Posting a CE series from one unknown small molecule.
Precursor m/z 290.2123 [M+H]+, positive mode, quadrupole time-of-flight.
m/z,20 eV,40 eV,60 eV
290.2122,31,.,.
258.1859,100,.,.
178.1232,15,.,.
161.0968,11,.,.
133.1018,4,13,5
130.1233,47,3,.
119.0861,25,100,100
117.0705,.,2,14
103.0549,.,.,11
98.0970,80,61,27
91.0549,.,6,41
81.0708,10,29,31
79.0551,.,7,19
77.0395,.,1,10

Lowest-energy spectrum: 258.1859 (C17H24NO+) on top. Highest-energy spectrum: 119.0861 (C9H11+) on top.
Q: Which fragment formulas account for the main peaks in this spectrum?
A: 258.1859 C17H24NO+; 178.1232 C11H16NO+; 161.0968 C11H13O+; 133.1018 C10H13+; 130.1233 C7H16NO+; 119.0861 C9H11+; 117.0705 C9H9+; 103.0549 C8H7+
Q: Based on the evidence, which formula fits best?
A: C18H27NO2
Q: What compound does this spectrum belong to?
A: 3-(2,4-dimethylphenyl)-N-[(1S,2S)-2-methoxycyclohexyl]propanamide
Q: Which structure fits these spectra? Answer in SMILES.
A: COC1CCCCC1NC(=O)CCc1ccc(C)cc1C
